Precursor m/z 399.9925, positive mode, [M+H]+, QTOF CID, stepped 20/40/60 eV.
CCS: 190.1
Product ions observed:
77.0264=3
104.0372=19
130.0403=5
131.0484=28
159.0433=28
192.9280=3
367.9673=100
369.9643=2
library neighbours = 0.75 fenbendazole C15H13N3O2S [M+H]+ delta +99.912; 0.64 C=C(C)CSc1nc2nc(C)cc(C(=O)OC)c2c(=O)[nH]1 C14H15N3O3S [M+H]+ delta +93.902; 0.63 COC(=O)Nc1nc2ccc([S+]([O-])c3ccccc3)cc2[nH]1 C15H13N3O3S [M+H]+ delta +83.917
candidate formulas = C15H11Cl2N3O4S (+1.2 ppm), C13H16Cl2NO5PS (-2.9 ppm), C13H8Cl2FN7OS (-5.0 ppm), C11H12ClF5NO3PS (-8.0 ppm), C14H10NO9PS (+9.6 ppm); 195 CHNOPSFCl formulas within 10 ppm
formula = C15H11Cl2N3O4S
smiles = COC(=O)c1n[nH]c2ccc(NS(=O)(=O)c3ccc(Cl)c(Cl)c3)cc12
